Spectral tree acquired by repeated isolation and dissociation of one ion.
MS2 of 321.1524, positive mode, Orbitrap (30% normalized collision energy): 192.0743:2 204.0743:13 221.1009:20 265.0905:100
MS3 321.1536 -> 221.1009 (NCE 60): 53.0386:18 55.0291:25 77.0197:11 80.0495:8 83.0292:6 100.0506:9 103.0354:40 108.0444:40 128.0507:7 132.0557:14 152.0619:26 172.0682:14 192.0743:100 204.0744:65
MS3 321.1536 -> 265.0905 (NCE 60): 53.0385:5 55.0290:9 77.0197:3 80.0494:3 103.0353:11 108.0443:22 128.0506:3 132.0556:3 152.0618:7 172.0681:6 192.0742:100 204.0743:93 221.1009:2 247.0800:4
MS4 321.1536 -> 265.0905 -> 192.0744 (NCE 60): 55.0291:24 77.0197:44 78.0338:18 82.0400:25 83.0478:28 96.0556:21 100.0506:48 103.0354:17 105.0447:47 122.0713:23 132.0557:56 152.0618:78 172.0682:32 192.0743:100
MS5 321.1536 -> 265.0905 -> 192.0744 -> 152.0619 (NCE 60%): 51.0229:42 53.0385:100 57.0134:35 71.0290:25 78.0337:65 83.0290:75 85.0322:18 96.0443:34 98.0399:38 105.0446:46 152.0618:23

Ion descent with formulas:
C13H20F3N4O2+ -(C5H8O2)-> C8H12F3N4+
C13H20F3N4O2+ -(C4H8)-> C9H12F3N4O2+ -(C2H3NO2)-> C7H9F3N3+ -(F2H2)-> C7H7FN3+
adduct: [M+H]+
formula: C13H19F3N4O2
smiles: C1CC(C(F)(F)F)Cn2c1nnc2CNC(=O)OC(C)(C)C
